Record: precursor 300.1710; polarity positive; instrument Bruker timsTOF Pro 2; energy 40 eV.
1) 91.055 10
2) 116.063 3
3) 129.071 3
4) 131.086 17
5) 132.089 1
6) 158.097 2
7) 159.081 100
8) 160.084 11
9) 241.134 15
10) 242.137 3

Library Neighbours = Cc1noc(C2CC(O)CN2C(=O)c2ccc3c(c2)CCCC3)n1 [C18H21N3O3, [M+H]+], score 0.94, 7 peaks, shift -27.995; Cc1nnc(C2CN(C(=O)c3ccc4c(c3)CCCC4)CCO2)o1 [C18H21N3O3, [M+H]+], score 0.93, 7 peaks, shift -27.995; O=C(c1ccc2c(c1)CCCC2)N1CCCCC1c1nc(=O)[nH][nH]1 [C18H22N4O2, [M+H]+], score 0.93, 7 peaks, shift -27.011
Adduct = [M+H]+
Neutral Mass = 299.1634
Candidate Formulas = C17H21N3O2 (+1.2 ppm), C11H23F2N3O4 (-6.5 ppm), C12H27FNO4P (-8.2 ppm); 22 CHNOPSFCl formulas within 10 ppm
Formula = C17H21N3O2
Precursor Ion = C17H22N3O2+
Fragments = 241.134 C15H17N2O+; 131.086 C10H11+; 91.055 C7H7+
Smiles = CC(=O)NC(C)(C)c1noc(-c2ccc3c(c2)CCCC3)n1
